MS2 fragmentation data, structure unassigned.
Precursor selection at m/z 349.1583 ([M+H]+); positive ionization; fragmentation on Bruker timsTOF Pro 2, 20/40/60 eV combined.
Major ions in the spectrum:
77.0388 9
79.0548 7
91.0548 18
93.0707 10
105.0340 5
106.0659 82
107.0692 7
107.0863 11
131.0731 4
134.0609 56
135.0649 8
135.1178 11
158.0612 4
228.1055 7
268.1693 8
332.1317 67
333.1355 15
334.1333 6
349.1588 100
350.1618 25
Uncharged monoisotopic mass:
348.1508
Major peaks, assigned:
332.1317 C18H22NO3S+; 135.1178 C10H15+; 134.0609 C8H8NO+; 106.0659 C7H8N+; 91.0548 C7H7+
Composition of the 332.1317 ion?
C18H22NO3S+
Elemental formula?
C18H24N2O3S
Hydrogen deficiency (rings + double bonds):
8
Resolved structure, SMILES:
CC1(C)C2CCC13CS(=O)(=O)N(Cc1ccc(C(N)=O)cc1)C3C2
